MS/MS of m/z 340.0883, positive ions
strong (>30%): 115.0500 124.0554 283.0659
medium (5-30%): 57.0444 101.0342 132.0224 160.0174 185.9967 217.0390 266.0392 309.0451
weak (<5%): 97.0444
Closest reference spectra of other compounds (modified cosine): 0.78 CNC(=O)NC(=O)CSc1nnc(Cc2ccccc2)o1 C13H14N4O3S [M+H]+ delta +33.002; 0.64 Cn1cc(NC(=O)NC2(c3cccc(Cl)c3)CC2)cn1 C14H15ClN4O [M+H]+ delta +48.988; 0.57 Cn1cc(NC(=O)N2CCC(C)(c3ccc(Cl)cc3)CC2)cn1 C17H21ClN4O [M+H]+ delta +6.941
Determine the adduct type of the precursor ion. [M+H]+
What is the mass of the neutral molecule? 339.0801
What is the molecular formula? C13H14FN5O3S
Identify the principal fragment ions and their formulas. 309.0451 C12H10FN4O3S+; 283.0659 C11H12FN4O2S+; 132.0224 C3H6N3OS+; 124.0554 C7H7FN+; 115.0500 C4H7N2O2+
Which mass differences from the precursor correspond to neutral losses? CH5N (methylamine) to 309.0451
Functional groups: amide, imide, aniline nitrogen, urea, thioether, benzene ring, aryl fluoride
Structure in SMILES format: CNC(=O)NC(=O)CSc1nnc(CNc2ccc(F)cc2)o1
Instrument: Orbitrap ID-X
CE: NCE 15/20/60 merged
